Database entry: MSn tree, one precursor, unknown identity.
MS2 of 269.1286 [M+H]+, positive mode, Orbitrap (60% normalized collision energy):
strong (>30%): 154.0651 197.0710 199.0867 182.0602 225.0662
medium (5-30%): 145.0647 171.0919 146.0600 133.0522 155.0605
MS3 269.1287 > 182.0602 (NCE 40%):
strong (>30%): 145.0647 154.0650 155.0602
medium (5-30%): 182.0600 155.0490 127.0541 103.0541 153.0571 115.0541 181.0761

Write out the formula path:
C16H17N2O2+ -(C4H9NO)-> C12H8NO+
Empirical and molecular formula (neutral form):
C16H16N2O2
Which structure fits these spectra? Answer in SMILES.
CC(C)Oc1ccccc1-c1cnc2c(c1)CC(=O)N2
